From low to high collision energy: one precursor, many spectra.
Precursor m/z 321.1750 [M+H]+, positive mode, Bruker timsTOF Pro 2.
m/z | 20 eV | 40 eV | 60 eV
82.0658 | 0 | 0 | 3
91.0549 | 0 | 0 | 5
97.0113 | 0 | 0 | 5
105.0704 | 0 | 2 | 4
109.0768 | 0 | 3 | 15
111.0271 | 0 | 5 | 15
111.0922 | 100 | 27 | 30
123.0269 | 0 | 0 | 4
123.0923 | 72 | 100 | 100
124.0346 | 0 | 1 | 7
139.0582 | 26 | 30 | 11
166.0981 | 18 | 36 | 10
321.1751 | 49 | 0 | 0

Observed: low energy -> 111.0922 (C6H11N2+) base peak; high energy -> 123.0923 (C7H11N2+) base peak.
Major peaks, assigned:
166.0981 C8H12N3O+, 139.0582 C8H11S+, 123.0923 C7H11N2+, 111.0922 C6H11N2+, 111.0271 C6H7S+, 109.0768 C6H9N2+
Composition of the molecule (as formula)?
C16H24N4OS
What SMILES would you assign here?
Cc1cc(C(C)NC(=O)NCc2c(C)nn(C)c2C)c(C)s1
Structure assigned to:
1-[1-(2,5-dimethylthiophen-3-yl)ethyl]-3-[(1,3,5-trimethyl-1H-pyrazol-4-yl)methyl]urea
